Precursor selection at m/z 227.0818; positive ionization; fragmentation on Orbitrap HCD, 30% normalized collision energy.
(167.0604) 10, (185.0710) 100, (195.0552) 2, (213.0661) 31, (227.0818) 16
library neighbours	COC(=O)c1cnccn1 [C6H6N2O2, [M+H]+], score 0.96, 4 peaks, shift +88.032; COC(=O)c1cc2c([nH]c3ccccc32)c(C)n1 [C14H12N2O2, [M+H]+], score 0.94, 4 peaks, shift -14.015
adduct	[M+H]+
candidate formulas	C13H10N2O2 (+1.3 ppm), C6H10N8S (-1.7 ppm), C7H16Cl2N4 (-3.0 ppm); 7 CHNOPSFCl formulas within 5 ppm
formula	C13H10N2O2
fragments	213.0661 C12H9N2O2+, 185.0710 C11H9N2O+, 167.0604 C11H7N2+
class	Alkaloids and derivatives / Harmala alkaloids
np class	Alkaloids; Tryptophan alkaloids; Carboline alkaloids
smiles	c1(C(=O)OC)nccc2c1[nH]c1ccccc12
name	Methyl 9H-pyrido(3,4-b)indole-1-carboxylate
